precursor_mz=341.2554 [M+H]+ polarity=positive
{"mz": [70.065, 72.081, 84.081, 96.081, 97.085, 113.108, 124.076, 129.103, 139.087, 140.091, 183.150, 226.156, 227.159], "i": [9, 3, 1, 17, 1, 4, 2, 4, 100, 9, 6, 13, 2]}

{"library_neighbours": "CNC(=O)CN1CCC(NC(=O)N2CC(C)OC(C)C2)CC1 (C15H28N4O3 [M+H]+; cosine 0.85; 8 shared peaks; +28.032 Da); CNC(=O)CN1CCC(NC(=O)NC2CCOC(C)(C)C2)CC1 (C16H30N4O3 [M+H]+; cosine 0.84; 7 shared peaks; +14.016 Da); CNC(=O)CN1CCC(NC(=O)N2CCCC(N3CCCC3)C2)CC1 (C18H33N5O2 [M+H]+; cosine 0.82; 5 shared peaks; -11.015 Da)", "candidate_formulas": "C10H32N10OS (0.0 ppm), C17H32N4O3 (+2.0 ppm), C12H30F2N8O (-8.6 ppm), C13H28N10O (+9.9 ppm); 14 CHNOPSFCl formulas within 10 ppm", "formula": "C17H32N4O3", "smiles": "CCCNC(=O)CN1CCC(NC(=O)NC2CCOC(C)C2)CC1", "name": "2-(4-{[(2-methyloxan-4-yl)carbamoyl]amino}piperidin-1-yl)-N-propylacetamide", "instrument": "Bruker timsTOF Pro 2", "collision_energy": "40 eV", "ccs": "193.4"}
